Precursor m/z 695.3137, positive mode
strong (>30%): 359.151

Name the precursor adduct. [2M+Na]+. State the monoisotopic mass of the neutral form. 336.1620. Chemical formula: C16H24N4O2S. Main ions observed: 359.151 C16H24N4NaO2S+. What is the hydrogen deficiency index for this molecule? 7. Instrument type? Bruker timsTOF Pro 2. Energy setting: 60 eV. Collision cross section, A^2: 258.6.
